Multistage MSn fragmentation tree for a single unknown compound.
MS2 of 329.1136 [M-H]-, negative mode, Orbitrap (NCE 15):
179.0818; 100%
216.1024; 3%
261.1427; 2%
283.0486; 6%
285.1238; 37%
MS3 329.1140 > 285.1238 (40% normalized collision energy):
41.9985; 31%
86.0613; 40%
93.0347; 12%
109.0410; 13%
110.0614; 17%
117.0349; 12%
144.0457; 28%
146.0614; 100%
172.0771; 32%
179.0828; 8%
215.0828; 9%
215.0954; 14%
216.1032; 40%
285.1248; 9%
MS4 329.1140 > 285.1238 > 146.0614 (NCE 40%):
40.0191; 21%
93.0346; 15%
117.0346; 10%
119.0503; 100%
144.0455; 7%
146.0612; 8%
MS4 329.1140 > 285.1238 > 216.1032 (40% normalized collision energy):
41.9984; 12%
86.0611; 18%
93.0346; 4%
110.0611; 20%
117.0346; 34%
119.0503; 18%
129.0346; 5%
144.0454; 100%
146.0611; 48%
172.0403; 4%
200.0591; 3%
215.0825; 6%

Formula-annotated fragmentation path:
C17H17N2O5- -(CO2)-> C16H17N2O3- -(C7H9NO2)-> C9H8NO-
Top-ranked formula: C17H18N2O5. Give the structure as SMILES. CCCc1nc(C(=O)N2CCOc3ccccc3C2C(=O)O)co1.
